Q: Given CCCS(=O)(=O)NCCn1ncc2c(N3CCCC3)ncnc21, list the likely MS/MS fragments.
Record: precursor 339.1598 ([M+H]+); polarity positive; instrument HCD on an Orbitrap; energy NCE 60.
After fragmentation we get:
190.109[1.00] = C9H12N5+
202.109[0.59] = C10H12N5+
216.124[0.07] = C11H14N5+
203.116[0.06] = C10H13N5+
148.061[0.06] = C6H6N5+
233.151[0.04] = C11H17N6+
174.077[0.04] = C8H8N5+
339.160[0.03] = C14H23N6O2S+
44.049[0.03] = C2H6N+
231.135[0.03] = C11H15N6+
160.062[0.02] = C7H6N5+
